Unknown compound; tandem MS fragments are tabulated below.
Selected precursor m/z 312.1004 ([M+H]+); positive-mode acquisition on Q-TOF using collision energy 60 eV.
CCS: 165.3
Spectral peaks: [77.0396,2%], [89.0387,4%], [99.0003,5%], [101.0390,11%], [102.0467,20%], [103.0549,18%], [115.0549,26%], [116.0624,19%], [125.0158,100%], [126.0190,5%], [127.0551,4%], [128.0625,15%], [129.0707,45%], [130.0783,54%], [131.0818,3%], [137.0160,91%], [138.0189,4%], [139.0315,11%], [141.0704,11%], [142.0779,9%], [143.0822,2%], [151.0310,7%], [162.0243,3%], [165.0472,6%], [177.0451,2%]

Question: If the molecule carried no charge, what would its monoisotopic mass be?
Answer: 311.0924
Question: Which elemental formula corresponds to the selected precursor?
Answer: C15H19ClNO4+
Question: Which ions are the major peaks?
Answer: 137.0160 C8H6Cl+, 130.0783 C10H10+, 125.0158 C7H6Cl+
Question: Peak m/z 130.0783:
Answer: C10H10+
Question: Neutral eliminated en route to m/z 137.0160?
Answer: C7H13NO4
Question: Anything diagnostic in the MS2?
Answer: 125.0158 = chlorobenzyl
Question: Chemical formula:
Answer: C15H18ClNO4
Question: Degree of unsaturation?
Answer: 7
Question: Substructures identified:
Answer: carboxylic acid, amide, benzene ring, aryl chloride
Question: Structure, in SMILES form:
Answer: CN(CC(=O)O)C(=O)C1(c2ccc(Cl)cc2)CCOCC1
